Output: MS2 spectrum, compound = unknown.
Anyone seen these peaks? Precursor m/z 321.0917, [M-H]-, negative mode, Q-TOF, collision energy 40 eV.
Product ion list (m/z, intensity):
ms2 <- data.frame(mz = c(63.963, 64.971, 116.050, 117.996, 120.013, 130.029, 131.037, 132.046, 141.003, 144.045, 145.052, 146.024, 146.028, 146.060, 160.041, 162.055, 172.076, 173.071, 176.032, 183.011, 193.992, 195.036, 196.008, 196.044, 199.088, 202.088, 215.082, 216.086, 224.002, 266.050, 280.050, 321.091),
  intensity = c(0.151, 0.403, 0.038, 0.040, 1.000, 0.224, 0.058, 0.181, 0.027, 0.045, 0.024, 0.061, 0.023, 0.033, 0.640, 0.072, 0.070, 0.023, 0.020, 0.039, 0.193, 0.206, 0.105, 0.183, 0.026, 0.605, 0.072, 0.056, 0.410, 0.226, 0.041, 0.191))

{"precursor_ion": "C15H17N2O4S-", "formula": "C15H18N2O4S", "smiles": "C=CCNS(=O)(=O)c1cccc(C(=O)N2C3COCC2C3)c1"}
